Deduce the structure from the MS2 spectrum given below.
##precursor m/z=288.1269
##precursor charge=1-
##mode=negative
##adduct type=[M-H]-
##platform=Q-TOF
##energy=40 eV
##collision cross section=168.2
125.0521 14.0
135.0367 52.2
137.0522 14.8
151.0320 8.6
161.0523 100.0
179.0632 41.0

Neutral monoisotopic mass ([M-H]-): 288.1269 + 1.0073 = 289.1342 Da
Exam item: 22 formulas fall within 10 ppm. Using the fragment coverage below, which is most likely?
C14H16FN5O +1.0 ppm, 100%
C13H23NO4S -2.1 ppm, 96%
C9H19N7O2S +7.2 ppm, 78%
Record: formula C14H16FN5O; mass accuracy +1.0 ppm; RDBE 9; chosen by fragment support.
Fragment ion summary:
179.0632 C9H8FN2O-, loss of C5H7N3
161.0523 C9H6FN2-, loss of C5H9N3O
151.0320 C7H4FN2O-, loss of C7H11N3
137.0522 C7H6FN2-, loss of C7H9N3O
135.0367 C7H4FN2-, loss of C7H11N3O
125.0521 C6H6FN2-, loss of C8H9N3O
Compound: 5-[(5-ethyl-1H-1,2,4-triazol-3-yl)methyl]-8-fluoro-2,3,4,5-tetrahydro-1H-1,5-benzodiazepin-2-one. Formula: C14H16FN5O. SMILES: CCc1nc(CN2CCC(=O)Nc3cc(F)ccc32)n[nH]1.
